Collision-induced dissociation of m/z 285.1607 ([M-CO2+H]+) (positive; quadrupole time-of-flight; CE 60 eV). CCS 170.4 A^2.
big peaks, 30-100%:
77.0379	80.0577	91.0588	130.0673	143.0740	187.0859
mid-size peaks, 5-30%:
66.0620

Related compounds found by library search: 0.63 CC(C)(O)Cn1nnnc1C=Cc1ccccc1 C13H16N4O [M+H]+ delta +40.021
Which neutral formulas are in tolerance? C11H26ClN4O3P (+0.5 ppm), C19H16N6 (-1.2 ppm), C14H27F2O2PS (-1.5 ppm), C18H20N2O4 (+2.9 ppm), C17H23F2O2P (+8.8 ppm); 50 CHNOPSFCl formulas within 10 ppm
Neutral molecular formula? C18H20N2O4
Which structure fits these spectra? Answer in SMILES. Cc1cc(C(=O)N(CC(=O)O)C2CCOCC2)c2ccccc2n1
